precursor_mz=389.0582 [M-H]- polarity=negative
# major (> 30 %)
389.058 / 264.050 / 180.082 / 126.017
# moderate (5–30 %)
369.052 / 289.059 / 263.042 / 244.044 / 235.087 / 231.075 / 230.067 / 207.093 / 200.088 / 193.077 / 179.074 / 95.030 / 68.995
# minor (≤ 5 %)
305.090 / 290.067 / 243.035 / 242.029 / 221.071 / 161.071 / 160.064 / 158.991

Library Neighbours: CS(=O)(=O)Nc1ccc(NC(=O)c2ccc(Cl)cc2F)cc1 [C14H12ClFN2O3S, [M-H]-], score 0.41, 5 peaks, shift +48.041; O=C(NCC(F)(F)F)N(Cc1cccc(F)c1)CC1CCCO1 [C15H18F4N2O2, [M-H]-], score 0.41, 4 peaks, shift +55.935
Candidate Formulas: C16H14F4N2O3S (-1.7 ppm), C9H11F5N8O2S (+2.3 ppm), C24H10N2O4 (+3.6 ppm), C11H15FN8O3S2 (-9.7 ppm); 219 CHNOPSFCl formulas within 10 ppm
Formula: C16H14F4N2O3S
Precursor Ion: C16H13F4N2O3S-
Smiles: CN(Cc1cccc(NS(=O)(=O)c2ccccc2F)c1)C(=O)C(F)(F)F
Instrument: Bruker timsTOF Pro 2
Collision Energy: 40 eV
Ccs: 180.9
